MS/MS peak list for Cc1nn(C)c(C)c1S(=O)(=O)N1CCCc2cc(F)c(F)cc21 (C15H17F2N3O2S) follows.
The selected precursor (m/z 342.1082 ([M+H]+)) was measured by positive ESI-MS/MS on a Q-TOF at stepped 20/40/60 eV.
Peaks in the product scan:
342.110		1.00 (C15H18F2N3O2S+)
110.085		0.57 (C6H10N2+)
169.071		0.25
168.063		0.17 (C9H8F2N+)
175.054		0.12
109.077		0.10
173.039		0.06
94.066		0.05
95.062		0.03
154.047		0.02 (C8H6F2N+)
